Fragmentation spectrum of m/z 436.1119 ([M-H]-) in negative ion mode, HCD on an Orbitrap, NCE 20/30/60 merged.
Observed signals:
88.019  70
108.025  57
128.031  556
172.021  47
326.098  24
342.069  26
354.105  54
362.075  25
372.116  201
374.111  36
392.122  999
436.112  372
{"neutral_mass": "437.1205", "precursor_ion": "C22H21ClF2NO4-", "fragments": "392.122 C21H21ClF2NO2-; 372.116 C21H20ClFNO2-; 354.105 C21H18ClFNO-; 128.031 C6H4F2N-; 108.025 C6H3FN-", "neutral_losses": "CO2 (carbon dioxide) to 392.122", "formula": "C22H22ClF2NO4", "rdbe": "11", "class": "Benzenoids > Benzene and substituted derivatives > Anilides", "groups": "carboxylic acid, amide, phenol, benzene ring, aryl fluoride, aryl chloride", "smiles": "CC1(C)CCC(C)(C)c2c1cc(C(=O)Nc1cc(F)c(C(=O)O)c(F)c1)c(O)c2Cl"}
